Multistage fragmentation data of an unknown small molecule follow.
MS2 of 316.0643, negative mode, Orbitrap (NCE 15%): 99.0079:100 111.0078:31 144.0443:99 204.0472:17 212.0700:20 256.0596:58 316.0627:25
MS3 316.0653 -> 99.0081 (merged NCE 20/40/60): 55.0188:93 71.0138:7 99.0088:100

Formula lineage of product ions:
C16H14NO4S- -(C12H11NOS)-> C4H3O3-
ADDUCT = [M-H]-
FORMULA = C16H15NO4S
SMILES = O=C(O)CC1CC(C(=O)c2ccccc2)=C2SCCN2C1=O
NAME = (8-benzoyl-5-oxo-2,3,6,7-tetrahydro-5H-[1,3]thiazolo[3,2-a]pyridin-6-yl)acetic acid
